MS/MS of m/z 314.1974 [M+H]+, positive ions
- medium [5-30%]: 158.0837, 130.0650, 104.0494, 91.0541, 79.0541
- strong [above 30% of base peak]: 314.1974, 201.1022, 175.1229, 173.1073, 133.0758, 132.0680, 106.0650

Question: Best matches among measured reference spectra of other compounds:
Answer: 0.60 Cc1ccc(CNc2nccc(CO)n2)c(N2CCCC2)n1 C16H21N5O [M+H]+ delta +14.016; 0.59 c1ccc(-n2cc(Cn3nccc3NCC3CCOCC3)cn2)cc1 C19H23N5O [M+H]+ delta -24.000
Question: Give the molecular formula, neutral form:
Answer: C17H23N5O
Question: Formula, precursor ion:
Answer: C17H24N5O+
Question: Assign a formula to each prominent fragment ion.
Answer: 91.0541 C7H7+, 79.0541 C6H7+
Question: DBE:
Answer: 9
Question: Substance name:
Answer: 5-amino-N-cyclopentyl-1-(4-isopropylphenyl)-1H-1,2,3-triazole-4-carboxamide
Question: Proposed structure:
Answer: CC(C)c1ccc(-n2nnc(C(=O)NC3CCCC3)c2N)cc1
Question: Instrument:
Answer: Orbitrap ID-X, MSn scans merged into one pseudo-MS2
Question: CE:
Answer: stepped or merged NCE 20/30/40/60
